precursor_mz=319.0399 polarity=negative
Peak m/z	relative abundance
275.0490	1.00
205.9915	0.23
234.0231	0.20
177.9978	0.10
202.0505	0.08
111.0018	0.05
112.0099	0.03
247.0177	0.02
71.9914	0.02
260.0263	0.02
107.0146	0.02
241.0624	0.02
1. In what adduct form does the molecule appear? [M-H]-
2. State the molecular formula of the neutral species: C14H12N2O5S
3. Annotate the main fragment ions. 275.0490 C13H11N2O3S-; 111.0018 C4H3N2S-
4. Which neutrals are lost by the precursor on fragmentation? CO2 (carbon dioxide) to 275.0490
5. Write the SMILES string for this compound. O=C(NCc1nc(C(=O)O)cs1)c1ccc2c(c1)OCCO2
6. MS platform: Bruker timsTOF Pro 2
7. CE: 20/40/60 eV combined
8. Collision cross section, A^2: 186.4
